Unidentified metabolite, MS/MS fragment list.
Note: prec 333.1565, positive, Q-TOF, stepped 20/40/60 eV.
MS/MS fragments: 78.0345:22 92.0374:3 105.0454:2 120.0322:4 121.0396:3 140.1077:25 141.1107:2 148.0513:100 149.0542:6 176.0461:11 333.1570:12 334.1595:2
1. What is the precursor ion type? [M+H]+
2. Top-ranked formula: C16H20N4O4
3. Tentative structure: O=C(O)CCC1CCCCN1C(=O)Cn1nc2ccccn2c1=O
